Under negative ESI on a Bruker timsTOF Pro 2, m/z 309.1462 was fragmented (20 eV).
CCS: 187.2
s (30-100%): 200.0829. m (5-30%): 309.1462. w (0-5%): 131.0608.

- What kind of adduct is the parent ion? [M-H]-
- Elemental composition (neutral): C16H18N6O
- Molecular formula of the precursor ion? C16H17N6O-
- Annotate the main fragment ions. 200.0829 C11H10N3O-
- Determine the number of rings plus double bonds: 11
- Best-matching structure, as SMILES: CCc1nnc2n1CCN(C(=O)c1cc(C)cc3c[nH]nc13)C2
